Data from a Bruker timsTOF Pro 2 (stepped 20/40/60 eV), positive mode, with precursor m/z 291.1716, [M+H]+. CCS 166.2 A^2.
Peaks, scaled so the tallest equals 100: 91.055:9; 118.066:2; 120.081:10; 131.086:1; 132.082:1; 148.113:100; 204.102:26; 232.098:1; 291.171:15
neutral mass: 290.1630
precursor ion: C16H23N2O3+
fragments: 204.102 C12H14NO2+; 148.113 C10H14N+; 120.081 C8H10N+
diagnostic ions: 91.055 = benzyl/tropylium
formula: C16H22N2O3
rdbe: 7
groups: carboxylic acid, amide, tertiary amine, benzene ring, pyrrolidine
smiles: CCN(C)C(C(=O)N1CCC(C(=O)O)C1)c1ccccc1
